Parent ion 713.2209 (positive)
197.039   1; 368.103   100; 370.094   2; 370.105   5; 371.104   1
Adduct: [2M+Na]+
Formula: C17H19N3O3S
Instrument: Bruker timsTOF Pro 2
Collision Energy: 60 eV
Ccs: 257.1
